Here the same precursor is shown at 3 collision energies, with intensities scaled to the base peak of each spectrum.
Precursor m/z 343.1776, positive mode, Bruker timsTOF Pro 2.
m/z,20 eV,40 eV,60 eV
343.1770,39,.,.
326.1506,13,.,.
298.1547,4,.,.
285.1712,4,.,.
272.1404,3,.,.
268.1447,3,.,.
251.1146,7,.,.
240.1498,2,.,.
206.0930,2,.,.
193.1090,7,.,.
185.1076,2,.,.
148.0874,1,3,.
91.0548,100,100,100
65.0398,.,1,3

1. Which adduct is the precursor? [M+H]+
2. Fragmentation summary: 326.1506 C18H20N3O3+; 91.0548 C7H7+
3. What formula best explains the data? C18H22N4O3
4. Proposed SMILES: C(OCc1ccccc1)C(=O)N1CC(C(N)=O)C(c2cnn(C)c2)C1
5. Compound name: (3R,4S)-1-[2-(benzyloxy)acetyl]-4-(1-methyl-1H-pyrazol-4-yl)pyrrolidine-3-carboxamide
